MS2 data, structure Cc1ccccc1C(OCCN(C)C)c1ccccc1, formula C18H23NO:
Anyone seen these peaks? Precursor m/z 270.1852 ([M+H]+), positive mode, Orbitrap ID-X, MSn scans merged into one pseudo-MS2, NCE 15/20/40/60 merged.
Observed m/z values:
(181.1011, 1.000) / (165.0699, 0.975) / (166.0777, 0.626) / (163.0542, 0.136) / (164.0621, 0.123) / (141.0699, 0.105) / (115.0542, 0.081) / (179.0856, 0.076)
